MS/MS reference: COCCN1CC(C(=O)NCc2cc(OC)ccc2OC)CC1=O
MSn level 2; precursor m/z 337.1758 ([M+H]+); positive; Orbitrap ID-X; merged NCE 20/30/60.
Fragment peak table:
|ProductMz|Relative intensity|Ion|
|:-:|:-:|:-:|
|305.151|6|C16H21N2O4+|
|151.075|100|C9H11O2+|
|139.075|8|C8H11O2+|
|123.080|8|C8H11O+|
|121.065|52|C8H9O+|
|110.060|9|C6H8NO+|
|95.049|6|C6H7O+|
|91.054|22|C7H7+|
